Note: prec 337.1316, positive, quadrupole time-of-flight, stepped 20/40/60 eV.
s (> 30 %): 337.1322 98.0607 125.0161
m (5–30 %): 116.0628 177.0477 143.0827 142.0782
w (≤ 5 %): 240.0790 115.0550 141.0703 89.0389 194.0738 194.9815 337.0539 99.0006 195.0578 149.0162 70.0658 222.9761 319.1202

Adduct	[M+H]+
Fragments	240.0790 C12H15ClNO2+; 177.0477 C11H10Cl+; 143.0827 C6H11N2O2+; 142.0782 C11H10+; 125.0161 C7H6Cl+; 116.0628 C9H8+; 115.0550 C9H7+; 98.0607 C5H8NO+
Formula	C17H21ClN2O3
Rdbe	8
Smiles	CN1C(=O)CCC1C(=O)NC1(Cc2ccc(Cl)cc2)CCOC1
